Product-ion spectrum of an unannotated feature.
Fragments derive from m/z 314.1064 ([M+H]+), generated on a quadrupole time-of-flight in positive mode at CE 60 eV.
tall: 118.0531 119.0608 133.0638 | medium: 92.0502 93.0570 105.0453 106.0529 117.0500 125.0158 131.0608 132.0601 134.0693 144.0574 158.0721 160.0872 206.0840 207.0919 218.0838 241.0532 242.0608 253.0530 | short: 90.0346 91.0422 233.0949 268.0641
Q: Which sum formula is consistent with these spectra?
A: C17H16ClN3O
Q: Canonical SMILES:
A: C1CN(c2nc3ccccc3[nH]2)CC(c2ccc(Cl)cc2)O1
Q: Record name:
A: 2-[(2S)-2-(4-chlorophenyl)morpholin-4-yl]-1H-1,3-benzodiazole
